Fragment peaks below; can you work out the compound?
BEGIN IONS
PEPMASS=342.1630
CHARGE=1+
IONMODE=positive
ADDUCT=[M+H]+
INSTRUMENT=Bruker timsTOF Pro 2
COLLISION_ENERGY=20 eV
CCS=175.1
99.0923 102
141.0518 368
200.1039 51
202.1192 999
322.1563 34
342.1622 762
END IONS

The [M+H]+ assignment implies a neutral mass of 342.1630 - 1.0073 = 341.1557 Da.
Elemental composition C16H21F2N3O3 (+1.8 ppm, RDBE 7), picked from 44 formulas within 10 ppm.
What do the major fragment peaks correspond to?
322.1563 C16H21FN3O3+, loss of hydrogen fluoride (FH)
202.1192 C8H16N3O3+, loss of C8H6F2
200.1039 C8H14N3O3+, loss of C8H8F2
141.0518 C8H7F2+, loss of C8H15N3O3
99.0923 C5H11N2+, loss of C11H11F2NO3
Product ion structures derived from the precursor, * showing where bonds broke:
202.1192 *N1CCN(CC(=O)NCC(=O)O)CC1
200.1039 *N1CCN(CC(=O)NCC(=O)O)CC1
141.0518 *C(C)c1ccc(F)cc1F
99.0923 *CN1CCN(*)CC1
The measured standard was 2-(2-{4-[1-(2,4-difluorophenyl)ethyl]piperazin-1-yl}acetamido)acetic acid (C16H21F2N3O3), SMILES CC(c1ccc(F)cc1F)N1CCN(CC(=O)NCC(=O)O)CC1.
